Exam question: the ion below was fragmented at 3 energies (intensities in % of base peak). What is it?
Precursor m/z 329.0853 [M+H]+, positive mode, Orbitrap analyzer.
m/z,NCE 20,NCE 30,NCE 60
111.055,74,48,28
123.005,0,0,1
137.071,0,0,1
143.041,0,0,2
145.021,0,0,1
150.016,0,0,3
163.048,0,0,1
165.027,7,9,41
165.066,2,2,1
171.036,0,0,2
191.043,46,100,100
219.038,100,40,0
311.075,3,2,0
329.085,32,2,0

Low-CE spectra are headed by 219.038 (C8H6F3N2O2+); high-CE spectra are headed by 191.043 (C7H6F3N2O+).
{"fragments": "219.038 C8H6F3N2O2+; 191.043 C7H6F3N2O+; 165.027 C5H4F3N2O+; 111.055 C5H7N2O+", "formula": "C13H11F3N4O3", "smiles": "CC(C(=O)Nc1ncccc1O)n1nc(C(F)(F)F)ccc1=O"}
